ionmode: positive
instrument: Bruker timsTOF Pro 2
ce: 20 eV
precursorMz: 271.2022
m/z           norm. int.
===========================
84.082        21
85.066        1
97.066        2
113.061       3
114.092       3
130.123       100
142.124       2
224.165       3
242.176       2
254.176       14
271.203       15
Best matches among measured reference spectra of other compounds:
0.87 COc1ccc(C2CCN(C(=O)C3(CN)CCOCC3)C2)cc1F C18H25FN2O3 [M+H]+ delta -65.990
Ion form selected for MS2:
[M+H]+
Anyone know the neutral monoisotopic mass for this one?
270.1943
Molecular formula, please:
C14H26N2O3
Top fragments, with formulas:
254.176 C14H24NO3+, 224.165 C13H22NO2+, 130.123 C7H16NO+, 114.092 C6H12NO+, 84.082 C5H10N+
Structure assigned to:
1-[4-(3-ethoxypiperidine-1-carbonyl)oxan-4-yl]methanamine
Resolved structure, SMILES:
CCOC1CCCN(C(=O)C2(CN)CCOCC2)C1
